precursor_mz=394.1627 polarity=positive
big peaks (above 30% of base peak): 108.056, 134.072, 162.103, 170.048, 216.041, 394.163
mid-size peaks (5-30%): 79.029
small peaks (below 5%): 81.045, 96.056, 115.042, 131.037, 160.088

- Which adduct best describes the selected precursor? [M+H]+
- Formula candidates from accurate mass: C19H19N7O3 (+1.2 ppm), C13H25Cl2N9O (-1.2 ppm), C16H25F6NOS (-1.7 ppm); 112 CHNOPSFCl formulas within 10 ppm
- Best-fit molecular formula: C19H19N7O3
- Annotate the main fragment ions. 216.041 C10H6N3O3+; 162.103 C9H12N3+; 134.072 C7H8N3+; 108.056 C5H6N3+; 79.029 C4H3N2+
- Structure, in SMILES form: O=C(NC1CCN(c2ncccn2)CC1)c1cnn(-c2ccc([N+](=O)[O-])cc2)c1
- Which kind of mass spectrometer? Bruker timsTOF Pro 2
- Which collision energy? stepped 20/40/60 eV
- CCS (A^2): 203.4
